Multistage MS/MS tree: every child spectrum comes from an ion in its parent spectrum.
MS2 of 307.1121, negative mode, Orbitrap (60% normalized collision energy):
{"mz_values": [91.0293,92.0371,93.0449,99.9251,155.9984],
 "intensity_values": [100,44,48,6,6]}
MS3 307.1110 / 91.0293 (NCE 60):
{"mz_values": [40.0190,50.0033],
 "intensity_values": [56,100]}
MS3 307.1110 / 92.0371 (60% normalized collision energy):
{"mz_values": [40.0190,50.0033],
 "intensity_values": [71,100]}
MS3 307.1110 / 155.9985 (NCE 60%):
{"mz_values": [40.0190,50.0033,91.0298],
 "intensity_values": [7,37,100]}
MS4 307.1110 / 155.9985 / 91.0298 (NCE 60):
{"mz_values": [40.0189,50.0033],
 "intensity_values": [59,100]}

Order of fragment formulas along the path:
C15H19N2O3S-, minus C10H16O3S gives C5H3N2-
C15H19N2O3S-, minus C10H15O3S gives C5H4N2-
ADDUCT	[M-H]-
FORMULA	C15H20N2O3S
SMILES	CC1(C)C2CCC1(CS(=O)(=O)Nc1ccccn1)C(=O)C2
